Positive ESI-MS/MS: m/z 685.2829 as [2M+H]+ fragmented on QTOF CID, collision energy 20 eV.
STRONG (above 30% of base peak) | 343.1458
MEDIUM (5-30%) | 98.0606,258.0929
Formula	C19H19FN2O3
Rdbe	11
Groups	amide; lactam; methoxy; benzene ring; aryl fluoride
Smiles	COc1cc(C(=O)Nc2ccc(CN3CCCC3=O)cc2)ccc1F
